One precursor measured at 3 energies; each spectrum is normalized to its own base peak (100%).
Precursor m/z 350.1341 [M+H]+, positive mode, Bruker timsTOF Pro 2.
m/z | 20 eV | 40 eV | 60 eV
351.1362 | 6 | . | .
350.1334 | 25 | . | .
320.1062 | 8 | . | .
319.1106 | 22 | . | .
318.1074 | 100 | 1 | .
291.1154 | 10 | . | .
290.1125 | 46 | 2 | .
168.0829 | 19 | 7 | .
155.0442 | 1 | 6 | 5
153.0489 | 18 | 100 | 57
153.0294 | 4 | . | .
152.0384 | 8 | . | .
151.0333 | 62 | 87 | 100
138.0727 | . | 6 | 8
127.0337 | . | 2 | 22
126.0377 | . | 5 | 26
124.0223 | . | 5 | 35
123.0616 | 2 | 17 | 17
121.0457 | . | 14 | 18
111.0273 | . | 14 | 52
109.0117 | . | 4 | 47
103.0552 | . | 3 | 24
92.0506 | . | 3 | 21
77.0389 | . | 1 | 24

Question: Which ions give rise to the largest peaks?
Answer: 318.1074 C16H17FN3OS+; 290.1125 C15H17FN3S+; 168.0829 C9H11FNO+; 126.0377 C6H8NS+; 123.0616 C8H8F+; 121.0457 C8H6F+; 77.0389 C6H5+
Question: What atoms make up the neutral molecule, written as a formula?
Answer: C17H20FN3O2S
Question: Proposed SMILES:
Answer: c1(F)ccccc1C(C)(OC)C(=O)NC1CCc2nc(N)sc2C1
